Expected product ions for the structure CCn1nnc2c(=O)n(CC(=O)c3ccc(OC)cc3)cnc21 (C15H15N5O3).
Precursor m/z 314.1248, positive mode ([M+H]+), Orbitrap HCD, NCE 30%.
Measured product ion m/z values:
79.0287|4
82.0648|4
94.0395|3
95.0599|19
121.0644|25
122.0344|15
166.0724|4
178.0721|31
196.0825|100
206.0670|50
286.0933|4
314.1248|48
